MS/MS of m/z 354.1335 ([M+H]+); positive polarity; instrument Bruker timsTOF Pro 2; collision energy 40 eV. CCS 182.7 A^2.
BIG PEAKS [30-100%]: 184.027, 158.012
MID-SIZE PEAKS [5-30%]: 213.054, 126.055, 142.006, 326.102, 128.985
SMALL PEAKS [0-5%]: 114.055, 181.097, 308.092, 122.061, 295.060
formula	C15H20ClN5O3
smiles	CCOc1nc(N2CC(N3CC(C(=O)NC)CC3=O)C2)ncc1Cl
